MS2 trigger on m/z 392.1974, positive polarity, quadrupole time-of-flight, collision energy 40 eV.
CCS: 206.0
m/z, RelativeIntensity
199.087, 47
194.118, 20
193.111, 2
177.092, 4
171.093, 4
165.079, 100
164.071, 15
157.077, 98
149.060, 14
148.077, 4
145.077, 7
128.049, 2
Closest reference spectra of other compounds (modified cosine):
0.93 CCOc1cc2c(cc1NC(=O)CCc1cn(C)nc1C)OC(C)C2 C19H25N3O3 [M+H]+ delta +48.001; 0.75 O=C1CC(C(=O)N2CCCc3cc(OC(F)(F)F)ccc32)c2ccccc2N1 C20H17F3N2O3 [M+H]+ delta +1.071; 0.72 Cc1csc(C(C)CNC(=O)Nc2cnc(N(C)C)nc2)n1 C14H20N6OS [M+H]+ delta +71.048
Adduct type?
[M+H]+
Identify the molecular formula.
C23H25N3O3
Assign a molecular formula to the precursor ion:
C23H26N3O3+
What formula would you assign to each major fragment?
199.087 C12H11N2O+; 165.079 C9H11NO2+; 157.077 C10H9N2+
Record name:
N-(5-ethoxy-2-methyl-2,3-dihydro-1-benzofuran-6-yl)-3-(1-phenyl-1H-pyrazol-4-yl)propanamide
Q: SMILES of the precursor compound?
c1(NC(=O)CCc2cnn(-c3ccccc3)c2)cc2c(cc1OCC)CC(C)O2
